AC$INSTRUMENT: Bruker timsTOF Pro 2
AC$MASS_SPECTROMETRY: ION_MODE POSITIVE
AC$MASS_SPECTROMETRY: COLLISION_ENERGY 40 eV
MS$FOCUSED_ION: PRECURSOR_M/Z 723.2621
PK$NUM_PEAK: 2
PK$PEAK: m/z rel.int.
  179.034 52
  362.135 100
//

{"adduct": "[2M+H]+", "formula": "C17H19N3O6", "fragments": "362.135 C17H20N3O6+, 179.034 C9H7O4+", "rdbe": "10", "smiles": "c1cc(C(=O)N2CCN3C(=O)N(CC)C(=O)C3C2)ccc1OCC(=O)O", "name": "2-(4-{2-ethyl-1,3-dioxo-octahydroimidazo[1,5-a]pyrazine-7-carbonyl}phenoxy)acetic acid"}
